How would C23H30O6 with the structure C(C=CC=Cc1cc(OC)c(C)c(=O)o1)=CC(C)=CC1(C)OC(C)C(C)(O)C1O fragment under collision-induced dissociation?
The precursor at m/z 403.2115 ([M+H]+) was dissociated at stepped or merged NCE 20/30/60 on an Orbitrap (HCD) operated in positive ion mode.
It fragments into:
-----
mz: 43.018 ab: 272
mz: 71.049 ab: 131
mz: 83.049 ab: 825
mz: 89.059 ab: 291
mz: 91.054 ab: 258
mz: 105.070 ab: 185
mz: 128.062 ab: 141
mz: 139.039 ab: 999
mz: 143.085 ab: 281
mz: 167.070 ab: 188
mz: 193.086 ab: 179
mz: 259.133 ab: 219
mz: 285.149 ab: 553
mz: 297.149 ab: 793
mz: 315.160 ab: 514
mz: 403.212 ab: 948
-----
